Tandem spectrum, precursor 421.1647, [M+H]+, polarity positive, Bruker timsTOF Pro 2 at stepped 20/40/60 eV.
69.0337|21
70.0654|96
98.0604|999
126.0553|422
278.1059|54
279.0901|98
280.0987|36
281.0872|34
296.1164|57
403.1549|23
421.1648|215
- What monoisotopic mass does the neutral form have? 420.1564
- Candidate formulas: C16H26F2N6OS2 (-0.8 ppm), C20H25ClN4O4 (+2.4 ppm), C17H29Cl2F3N2O2 (+3.8 ppm), C15H34Cl2N4OS2 (+5.5 ppm), C16H35Cl2N2O2PS (+9.6 ppm); 185 CHNOPSFCl formulas within 10 ppm
- Formula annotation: C20H25ClN4O4
- Please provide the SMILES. O=C(CN1CCCC1=O)NCC(NC(=O)CN1CCCC1=O)c1ccc(Cl)cc1
